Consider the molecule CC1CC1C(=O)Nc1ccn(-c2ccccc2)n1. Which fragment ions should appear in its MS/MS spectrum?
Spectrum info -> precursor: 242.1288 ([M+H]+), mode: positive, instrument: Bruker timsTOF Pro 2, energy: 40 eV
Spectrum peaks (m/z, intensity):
77.039 ... 21 C6H5+
83.049 ... 31 C5H7O+
91.055 ... 17
104.050 ... 19
106.066 ... 22
116.050 ... 39
118.066 ... 31
119.062 ... 21
133.077 ... 29
143.061 ... 50 C9H7N2+
158.071 ... 13 C9H8N3+
160.088 ... 100 C9H10N3+
170.072 ... 50 C10H8N3+
186.067 ... 16 C10H8N3O+
209.095 ... 13 C13H11N3+
224.118 ... 21 C14H14N3+
